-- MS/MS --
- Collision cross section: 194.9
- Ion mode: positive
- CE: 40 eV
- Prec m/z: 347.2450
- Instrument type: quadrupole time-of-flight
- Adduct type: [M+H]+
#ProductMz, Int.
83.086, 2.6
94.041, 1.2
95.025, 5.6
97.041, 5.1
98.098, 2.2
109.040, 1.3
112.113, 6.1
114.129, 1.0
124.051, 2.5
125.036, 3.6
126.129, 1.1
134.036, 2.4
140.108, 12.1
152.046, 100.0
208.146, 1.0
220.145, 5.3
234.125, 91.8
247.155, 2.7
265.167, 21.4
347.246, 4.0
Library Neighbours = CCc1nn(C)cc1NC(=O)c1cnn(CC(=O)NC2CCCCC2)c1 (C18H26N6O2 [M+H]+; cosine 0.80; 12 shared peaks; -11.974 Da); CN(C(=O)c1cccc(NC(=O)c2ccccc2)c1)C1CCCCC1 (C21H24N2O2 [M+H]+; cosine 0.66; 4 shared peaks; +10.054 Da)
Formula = C19H30N4O2
Name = N-cyclohexyl-2-[4-(2,4-dimethylpiperidine-1-carbonyl)-1H-pyrazol-1-yl]acetamide
Smiles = c1(C(=O)N2CCC(C)CC2C)cnn(CC(=O)NC2CCCCC2)c1
